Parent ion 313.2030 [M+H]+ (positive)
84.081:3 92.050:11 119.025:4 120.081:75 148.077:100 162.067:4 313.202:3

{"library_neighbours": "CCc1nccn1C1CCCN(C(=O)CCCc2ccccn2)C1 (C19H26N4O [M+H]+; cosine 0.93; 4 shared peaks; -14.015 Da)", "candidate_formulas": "C18H24N4O (+2.3 ppm), C13H30FN2O3P (-6.7 ppm), C14H30ClFN2O2 (-7.2 ppm), C15H30F2O2S (+7.3 ppm), C11H29N4O4P (+9.9 ppm); 20 CHNOPSFCl formulas within 10 ppm", "formula": "C18H24N4O", "fragments": "148.077 C9H10NO+; 120.081 C8H10N+; 92.050 C6H6N+", "diagnostic_ions": "84.081 = tetrahydropyridinium (piperidine type)", "groups": "amide; pyridine; piperidine; pyrazole", "smiles": "Cc1cnn(C2CCCN(C(=O)CCCc3ccccn3)C2)c1", "instrument": "Bruker timsTOF Pro 2", "collision_energy": "stepped 20/40/60 eV", "ccs": "174.9"}
